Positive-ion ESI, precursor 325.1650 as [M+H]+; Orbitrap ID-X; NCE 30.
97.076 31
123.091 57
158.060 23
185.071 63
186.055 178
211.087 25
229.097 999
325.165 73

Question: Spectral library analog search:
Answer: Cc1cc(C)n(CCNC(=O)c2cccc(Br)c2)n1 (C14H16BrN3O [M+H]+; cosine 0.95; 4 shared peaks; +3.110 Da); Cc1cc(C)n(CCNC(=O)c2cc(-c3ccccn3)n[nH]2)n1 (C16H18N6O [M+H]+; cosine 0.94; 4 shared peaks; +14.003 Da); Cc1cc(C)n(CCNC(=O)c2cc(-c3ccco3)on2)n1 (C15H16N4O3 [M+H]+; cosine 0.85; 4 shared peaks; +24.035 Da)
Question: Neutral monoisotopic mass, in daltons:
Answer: 324.1586
Question: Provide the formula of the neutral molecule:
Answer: C18H20N4O2
Question: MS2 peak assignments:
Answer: 229.097 C13H13N2O2+; 186.055 C11H8NO2+; 185.071 C11H9N2O+
Question: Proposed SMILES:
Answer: C(Cn1nc(C)cc1C)NC(=O)c1ccnc2ccc(OC)cc12
